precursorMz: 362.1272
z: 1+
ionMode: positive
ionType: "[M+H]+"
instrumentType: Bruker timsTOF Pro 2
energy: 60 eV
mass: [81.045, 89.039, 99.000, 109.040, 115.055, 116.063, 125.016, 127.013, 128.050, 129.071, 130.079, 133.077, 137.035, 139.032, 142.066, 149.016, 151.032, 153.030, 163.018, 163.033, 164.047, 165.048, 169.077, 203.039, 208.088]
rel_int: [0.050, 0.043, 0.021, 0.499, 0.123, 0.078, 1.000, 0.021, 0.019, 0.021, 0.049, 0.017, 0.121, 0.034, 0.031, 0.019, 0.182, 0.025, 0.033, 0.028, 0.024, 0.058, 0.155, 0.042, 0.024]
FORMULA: C18H20ClN3O3
SMILES: Cn1nc(C(=O)O)cc1C(=O)N1CCCCCC1c1ccc(Cl)cc1
